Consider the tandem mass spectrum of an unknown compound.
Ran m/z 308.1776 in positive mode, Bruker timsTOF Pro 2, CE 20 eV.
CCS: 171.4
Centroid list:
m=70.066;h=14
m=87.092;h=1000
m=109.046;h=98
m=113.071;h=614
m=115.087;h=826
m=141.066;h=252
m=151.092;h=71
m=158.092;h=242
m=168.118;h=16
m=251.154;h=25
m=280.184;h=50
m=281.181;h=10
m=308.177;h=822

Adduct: [M+H]+
Neutral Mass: 307.1696
Diagnostic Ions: 109.046 = fluorobenzyl
Formula: C16H22FN3O2
Rdbe: 7
Groups: lactam; urea; benzene ring; piperazine; aryl fluoride
Smiles: CC1CN(C(=O)NCC(C)(C)c2cccc(F)c2)CC(=O)N1
